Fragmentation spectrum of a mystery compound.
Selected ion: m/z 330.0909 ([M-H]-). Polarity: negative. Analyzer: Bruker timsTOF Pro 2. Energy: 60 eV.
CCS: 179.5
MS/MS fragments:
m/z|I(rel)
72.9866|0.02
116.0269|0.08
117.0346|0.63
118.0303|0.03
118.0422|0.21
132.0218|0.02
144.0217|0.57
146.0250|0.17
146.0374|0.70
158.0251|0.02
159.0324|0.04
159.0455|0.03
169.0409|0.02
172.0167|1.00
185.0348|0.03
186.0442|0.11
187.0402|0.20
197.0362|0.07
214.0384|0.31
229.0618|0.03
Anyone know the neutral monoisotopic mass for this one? 331.0991. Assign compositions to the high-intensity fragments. 187.0402 C11H7O3-; 159.0324 C9H5NO2-; 117.0346 C8H5O-. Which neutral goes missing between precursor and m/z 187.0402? C5H9N3S. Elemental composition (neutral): C16H17N3O3S. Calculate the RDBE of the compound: 10. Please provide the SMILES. CCCc1nnc(NC(=O)Cc2coc3ccc(OC)cc23)s1.
